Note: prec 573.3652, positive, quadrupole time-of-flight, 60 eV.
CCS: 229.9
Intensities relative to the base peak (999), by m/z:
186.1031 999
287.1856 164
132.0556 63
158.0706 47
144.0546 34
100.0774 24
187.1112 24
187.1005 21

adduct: [2M+H]+
neutral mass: 286.1794
formula: C16H22N4O
fragments: 287.1856 C16H23N4O+; 186.1031 C11H12N3+; 158.0706 C9H8N3+; 144.0546 C8H6N3+; 132.0556 C7H6N3+
diagnostic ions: 100.0774 = methylene-morpholinium
smiles: CC1CN(C2CCN(c3ccc(C#N)nc3)CC2)CCO1
